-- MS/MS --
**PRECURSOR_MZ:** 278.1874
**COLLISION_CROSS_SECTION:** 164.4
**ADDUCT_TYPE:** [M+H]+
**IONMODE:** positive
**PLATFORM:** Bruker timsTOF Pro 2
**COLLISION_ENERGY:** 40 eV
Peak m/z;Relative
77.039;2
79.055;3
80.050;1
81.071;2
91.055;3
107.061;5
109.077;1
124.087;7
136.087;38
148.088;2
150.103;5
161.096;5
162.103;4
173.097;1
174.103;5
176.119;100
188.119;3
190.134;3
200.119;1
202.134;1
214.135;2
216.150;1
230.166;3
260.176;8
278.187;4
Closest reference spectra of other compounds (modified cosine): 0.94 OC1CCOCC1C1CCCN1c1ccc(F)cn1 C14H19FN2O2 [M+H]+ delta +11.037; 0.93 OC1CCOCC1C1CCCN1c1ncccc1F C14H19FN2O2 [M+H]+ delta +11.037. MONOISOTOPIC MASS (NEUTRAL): 277.1790. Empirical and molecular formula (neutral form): C15H23N3O2. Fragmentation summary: 260.176 C15H22N3O+, 176.119 C10H14N3+, 150.103 C8H12N3+, 136.087 C7H10N3+, 124.087 C6H10N3+. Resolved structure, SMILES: Cc1cnc(N2CCCC2C2COCCC2O)nc1C.
